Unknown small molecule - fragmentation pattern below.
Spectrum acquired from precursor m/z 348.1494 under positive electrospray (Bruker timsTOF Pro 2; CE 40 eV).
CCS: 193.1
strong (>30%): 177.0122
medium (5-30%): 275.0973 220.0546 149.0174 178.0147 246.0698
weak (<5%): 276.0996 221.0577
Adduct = [M+H]+
Neutral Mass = 347.1416
Fragments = 275.0973 C13H15N4OS+; 246.0698 C12H12N3OS+; 220.0546 C10H10N3OS+; 177.0122 C8H5N2OS+; 149.0174 C7H5N2S+
Formula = C16H21N5O2S
Smiles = Cc1nsc2ncc(C(=O)N3CCN(CC(=O)N(C)C)CC3)cc12
